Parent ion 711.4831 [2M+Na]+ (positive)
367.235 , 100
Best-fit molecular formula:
C21H32N2O2
Formula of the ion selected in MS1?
C42H64N4NaO4+
Instrument:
Bruker timsTOF Pro 2
Collision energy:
40 eV
CCS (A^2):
282.0
